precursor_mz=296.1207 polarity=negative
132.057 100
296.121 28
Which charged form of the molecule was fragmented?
[M-H]-
Determine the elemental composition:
C17H16FN3O
Molecular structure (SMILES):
CC(CC(=O)Nc1nc2ccccc2[nH]1)c1ccc(F)cc1
MS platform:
Bruker timsTOF Pro 2
CE:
stepped 20/40/60 eV
Collision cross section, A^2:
168.8
